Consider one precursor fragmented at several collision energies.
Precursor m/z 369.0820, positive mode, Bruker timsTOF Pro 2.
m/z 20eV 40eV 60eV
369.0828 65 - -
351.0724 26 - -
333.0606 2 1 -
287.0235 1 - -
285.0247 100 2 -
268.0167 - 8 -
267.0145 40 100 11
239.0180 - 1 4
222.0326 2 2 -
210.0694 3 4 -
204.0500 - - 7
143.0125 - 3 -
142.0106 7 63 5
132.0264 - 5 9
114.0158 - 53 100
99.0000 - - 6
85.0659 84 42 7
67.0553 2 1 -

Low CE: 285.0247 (C12H8ClF2N2O2+) most intense. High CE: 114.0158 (C5H2F2N+) most intense.
The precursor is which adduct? [M+H]+. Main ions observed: 351.0724 C17H14ClF2N2O2+; 285.0247 C12H8ClF2N2O2+; 267.0145 C12H6ClF2N2O+; 142.0106 C6H2F2NO+; 114.0158 C5H2F2N+; 85.0659 C5H9O+. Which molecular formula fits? C17H15ClF2N2O3. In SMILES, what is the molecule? O=C(Nc1cc(Cl)ccc1OCC1CCCO1)c1ncc(F)cc1F.
